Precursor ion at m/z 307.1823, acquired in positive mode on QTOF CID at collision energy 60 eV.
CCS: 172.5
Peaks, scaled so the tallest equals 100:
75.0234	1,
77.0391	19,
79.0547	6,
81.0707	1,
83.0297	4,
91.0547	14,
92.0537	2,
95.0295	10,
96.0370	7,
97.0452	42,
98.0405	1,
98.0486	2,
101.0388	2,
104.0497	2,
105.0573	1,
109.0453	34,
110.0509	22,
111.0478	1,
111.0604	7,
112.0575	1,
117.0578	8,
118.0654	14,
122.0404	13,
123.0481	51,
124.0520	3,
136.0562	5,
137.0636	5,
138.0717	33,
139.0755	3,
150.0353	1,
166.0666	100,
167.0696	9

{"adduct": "[M+H]+", "formula": "C17H23FN2O2", "groups": "amide; alcohol; aniline nitrogen; benzene ring; aryl fluoride", "smiles": "CN(C)c1ccc(C(=O)NC2C3CCC(C3)C2CO)c(F)c1"}
